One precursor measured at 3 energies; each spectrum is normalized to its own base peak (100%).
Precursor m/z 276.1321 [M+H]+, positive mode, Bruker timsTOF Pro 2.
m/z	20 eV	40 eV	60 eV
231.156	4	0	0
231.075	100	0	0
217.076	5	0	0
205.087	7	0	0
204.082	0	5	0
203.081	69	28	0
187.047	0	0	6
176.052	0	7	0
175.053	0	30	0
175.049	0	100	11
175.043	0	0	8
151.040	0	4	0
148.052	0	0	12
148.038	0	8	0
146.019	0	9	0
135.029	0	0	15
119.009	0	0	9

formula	C12H16F3N3O
smiles	C(F)(F)(F)c1ccnc(N(CC)CC(=O)NCC)c1
